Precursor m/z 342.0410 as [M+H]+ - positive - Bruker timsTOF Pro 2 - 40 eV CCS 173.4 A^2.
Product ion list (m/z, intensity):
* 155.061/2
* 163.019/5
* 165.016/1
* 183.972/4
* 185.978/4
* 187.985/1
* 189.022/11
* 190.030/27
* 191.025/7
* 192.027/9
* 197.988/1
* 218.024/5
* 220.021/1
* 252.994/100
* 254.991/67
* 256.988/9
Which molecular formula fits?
C14H13Cl2N3O3
Give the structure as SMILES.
Cc1cc(C(=O)OC(C)C(N)=O)nn1-c1ccc(Cl)cc1Cl
Which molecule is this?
1-carbamoylethyl 1-(2,4-dichlorophenyl)-5-methyl-1H-pyrazole-3-carboxylate
